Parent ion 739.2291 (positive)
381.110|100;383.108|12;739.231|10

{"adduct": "[2M+Na]+", "formula": "C18H19ClN4O2", "rdbe": "11", "instrument": "Bruker timsTOF Pro 2", "collision_energy": "stepped 20/40/60 eV", "ccs": "275.9"}
